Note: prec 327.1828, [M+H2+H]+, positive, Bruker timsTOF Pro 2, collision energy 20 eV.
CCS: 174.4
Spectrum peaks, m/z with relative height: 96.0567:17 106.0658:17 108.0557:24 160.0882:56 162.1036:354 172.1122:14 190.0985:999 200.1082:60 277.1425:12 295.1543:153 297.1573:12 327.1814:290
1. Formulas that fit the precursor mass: C18H20N4O2 (+3.8 ppm), C10H21F5N4O2 (+4.3 ppm), C10H24N6O4S (+5.9 ppm), C13H18F2N8 (-7.3 ppm), C11H17FN10O (+8.6 ppm); 31 CHNOPSFCl formulas within 10 ppm
2. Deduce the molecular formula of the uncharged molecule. C18H20N4O2
3. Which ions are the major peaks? 295.1543 C17H19N4O+, 190.0985 C10H12N3O+, 162.1036 C9H12N3+, 160.0882 C9H10N3+
4. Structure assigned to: N-(3-cyanocyclopentyl)-2-(3-methoxyphenyl)-5-methyl-1H-imidazole-4-carboxamide
5. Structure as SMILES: COc1cccc(-c2nc(C(=O)NC3CCC(C#N)C3)c(C)[nH]2)c1
